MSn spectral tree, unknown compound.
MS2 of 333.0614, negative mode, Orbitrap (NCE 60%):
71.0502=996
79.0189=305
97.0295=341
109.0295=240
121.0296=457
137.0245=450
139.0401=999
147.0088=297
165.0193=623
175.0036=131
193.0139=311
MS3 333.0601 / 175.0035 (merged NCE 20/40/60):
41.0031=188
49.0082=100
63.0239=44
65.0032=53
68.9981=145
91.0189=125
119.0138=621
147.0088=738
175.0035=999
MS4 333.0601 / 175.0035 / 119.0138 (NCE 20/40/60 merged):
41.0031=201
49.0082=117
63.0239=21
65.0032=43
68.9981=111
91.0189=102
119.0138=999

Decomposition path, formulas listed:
C16H13O8-, minus C7H10O4 gives C9H3O4-, minus C2O2 gives C7H3O2-
adduct: [M-H]-
formula: C16H14O8
class: Flavans
smiles: Cc1c(O)cc2c(c1O)C(=O)C(O)C(c1cc(O)c(O)c(O)c1)O2
name: Cedrin
main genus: Cedrus
